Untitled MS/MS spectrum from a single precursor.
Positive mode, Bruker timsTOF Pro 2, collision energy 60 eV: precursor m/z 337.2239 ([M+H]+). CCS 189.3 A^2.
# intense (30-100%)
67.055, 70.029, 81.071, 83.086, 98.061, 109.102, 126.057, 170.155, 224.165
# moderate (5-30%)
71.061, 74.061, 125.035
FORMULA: C17H28N4O3
SMILES: CN(C)c1noc(CCC(=O)N2CCOC(C3CCCCC3)C2)n1
